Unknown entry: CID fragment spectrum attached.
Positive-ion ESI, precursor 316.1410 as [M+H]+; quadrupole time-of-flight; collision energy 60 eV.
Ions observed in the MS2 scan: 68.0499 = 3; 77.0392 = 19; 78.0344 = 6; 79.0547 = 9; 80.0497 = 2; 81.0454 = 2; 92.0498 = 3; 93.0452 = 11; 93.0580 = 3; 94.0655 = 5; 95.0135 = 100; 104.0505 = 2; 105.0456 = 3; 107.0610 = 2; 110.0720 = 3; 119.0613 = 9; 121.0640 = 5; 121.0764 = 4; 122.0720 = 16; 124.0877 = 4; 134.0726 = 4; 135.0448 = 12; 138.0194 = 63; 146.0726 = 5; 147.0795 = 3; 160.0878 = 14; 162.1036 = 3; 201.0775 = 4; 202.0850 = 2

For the [M+H]+ case the neutral comes to 316.1410 - 1.0073 = 315.1337 Da.
Formula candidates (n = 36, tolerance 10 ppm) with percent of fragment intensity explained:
C12H18FN5O4 -1.8 ppm, 99%
C15H17N5O3 +1.9 ppm, 100%
C13H22N3O4P -3.4 ppm, 100%
C9H18N9O2P +5.1 ppm, 99%
Fragment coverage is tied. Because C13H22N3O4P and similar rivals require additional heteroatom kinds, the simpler C15H17N5O3 is chosen (+1.9 ppm; RDBE 10).
Product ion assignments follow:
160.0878 C9H10N3+, loss of C6H8N2O3
146.0726 C8H8N3+, loss of C7H10N2O3
138.0194 C6H4NO3+, loss of C9H14N4
134.0726 C7H8N3+, loss of C8H10N2O3
122.0720 C6H8N3+, loss of C9H10N2O3
119.0613 C7H7N2+, loss of C8H11N3O3
95.0135 C5H3O2+, loss of C10H15N5O
93.0452 C5H5N2+, loss of C10H13N3O3
78.0344 C5H4N+, loss of C10H14N4O3
Possible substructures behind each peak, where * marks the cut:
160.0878 *Cc1nnc(C2CC2)n1C1CC1
146.0726 *c1nnc(C2CC2)n1C1CC1
138.0194 *C(=O)c1ccc(C(N)=O)o1
Compound: N2-[(4,5-dicyclopropyl-4H-1,2,4-triazol-3-yl)methyl]furan-2,5-dicarboxamide. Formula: C15H17N5O3. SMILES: NC(=O)c1ccc(C(=O)NCc2nnc(C3CC3)n2C2CC2)o1.
